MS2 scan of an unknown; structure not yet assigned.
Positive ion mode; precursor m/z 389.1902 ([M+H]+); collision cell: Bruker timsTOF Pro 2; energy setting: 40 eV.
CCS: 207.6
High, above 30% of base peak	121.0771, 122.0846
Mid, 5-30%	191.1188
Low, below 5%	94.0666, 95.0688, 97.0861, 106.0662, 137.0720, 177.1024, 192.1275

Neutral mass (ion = [M+H]+): 389.1902 - 1.0073 = 388.1829 Da.
Of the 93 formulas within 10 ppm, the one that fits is C21H28N2O3S (+2.2 ppm, RDBE 9).
Sub-formulas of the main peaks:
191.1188 C11H15N2O+, loss of C10H14O2S
177.1024 C10H13N2O+, loss of C11H16O2S
122.0846 C7H10N2+, loss of C14H19O3S
121.0771 C7H9N2+, loss of C14H20O3S
106.0662 C7H8N+, loss of C14H21NO3S
Structural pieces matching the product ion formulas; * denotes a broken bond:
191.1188 *Nc1cccc(NC(=O)CCC)c1C
122.0846 *Nc1cccc(N*)c1C
121.0771 *Nc1cccc(N*)c1C
Everything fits N-{2-methyl-3-[4-(2-methylpropyl)benzenesulfonamido]phenyl}butanamide, C21H28N2O3S, SMILES CC(C)Cc1ccc(S(=O)(=O)Nc2cccc(NC(=O)CCC)c2C)cc1.
